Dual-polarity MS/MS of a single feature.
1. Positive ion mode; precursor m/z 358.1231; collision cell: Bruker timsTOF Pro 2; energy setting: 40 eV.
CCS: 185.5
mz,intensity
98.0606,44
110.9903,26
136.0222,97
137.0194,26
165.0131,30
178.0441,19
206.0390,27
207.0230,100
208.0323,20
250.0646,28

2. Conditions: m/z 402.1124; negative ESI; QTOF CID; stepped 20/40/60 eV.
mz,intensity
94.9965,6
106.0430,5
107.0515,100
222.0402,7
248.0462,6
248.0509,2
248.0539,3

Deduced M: 357.1158 from 358.1231 as [M+H]+; 357.1142 from 402.1124 as [M+HCOO]-.
formula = C18H19N3O3S
fragments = from the [M+HCOO]- precursor, 107.0515 C7H7O-
smiles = Cc1ccccc1OCCNC(=O)CCc1nnc(-c2ccsc2)o1
